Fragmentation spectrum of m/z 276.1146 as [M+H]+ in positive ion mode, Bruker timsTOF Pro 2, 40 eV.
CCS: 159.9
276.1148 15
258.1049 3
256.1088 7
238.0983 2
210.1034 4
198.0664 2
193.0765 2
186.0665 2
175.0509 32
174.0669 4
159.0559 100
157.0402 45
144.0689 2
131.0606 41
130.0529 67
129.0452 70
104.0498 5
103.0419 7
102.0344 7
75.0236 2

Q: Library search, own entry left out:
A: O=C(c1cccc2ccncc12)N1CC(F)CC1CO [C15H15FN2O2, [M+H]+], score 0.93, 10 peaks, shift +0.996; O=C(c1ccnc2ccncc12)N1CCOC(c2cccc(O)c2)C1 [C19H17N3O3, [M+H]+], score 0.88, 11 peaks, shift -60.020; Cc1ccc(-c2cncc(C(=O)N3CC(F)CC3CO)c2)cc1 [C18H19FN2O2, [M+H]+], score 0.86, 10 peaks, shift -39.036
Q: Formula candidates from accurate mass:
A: C14H14FN3O2 (+1.2 ppm), C7H14FN9S (-1.3 ppm), C11H18ClF4N (+3.4 ppm), C9H20F2NO4P (-9.0 ppm), C8H19ClFN3O4 (+9.1 ppm); 24 CHNOPSFCl formulas within 10 ppm
Q: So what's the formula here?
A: C14H14FN3O2
Q: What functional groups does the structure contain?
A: amide, alcohol, pyridine, pyrrolidine
Q: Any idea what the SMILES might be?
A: O=C(c1ccnc2ccncc12)N1CC(F)CC1CO
